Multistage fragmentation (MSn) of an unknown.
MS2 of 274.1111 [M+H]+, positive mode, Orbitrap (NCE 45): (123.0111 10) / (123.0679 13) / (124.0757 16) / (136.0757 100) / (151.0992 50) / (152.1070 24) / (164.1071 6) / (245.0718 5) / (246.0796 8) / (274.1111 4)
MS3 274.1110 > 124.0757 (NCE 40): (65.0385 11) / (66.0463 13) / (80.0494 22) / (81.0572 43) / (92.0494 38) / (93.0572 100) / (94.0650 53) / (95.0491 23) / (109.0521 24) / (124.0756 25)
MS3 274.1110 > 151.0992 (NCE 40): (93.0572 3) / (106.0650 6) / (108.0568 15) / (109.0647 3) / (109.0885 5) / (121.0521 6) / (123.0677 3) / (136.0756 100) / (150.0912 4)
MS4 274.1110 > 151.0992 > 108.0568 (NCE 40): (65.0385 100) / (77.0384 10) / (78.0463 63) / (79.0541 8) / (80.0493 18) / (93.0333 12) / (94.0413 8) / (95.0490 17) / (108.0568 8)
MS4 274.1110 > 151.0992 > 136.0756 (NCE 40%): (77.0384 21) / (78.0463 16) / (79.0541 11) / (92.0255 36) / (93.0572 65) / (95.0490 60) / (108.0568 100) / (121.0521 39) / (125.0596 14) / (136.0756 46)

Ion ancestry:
C12H20NO4S+ -(C5H10O3S)-> C7H10NO+
C12H20NO4S+ -(C3H7O3S)-> C9H13NO+ -(C2H5N)-> C7H8O+
C12H20NO4S+ -(C3H7O3S)-> C9H13NO+ -(CH3)-> C8H10NO+
formula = C12H19NO4S
smiles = CCN(CCCS(=O)(=O)O)c1cccc(OC)c1
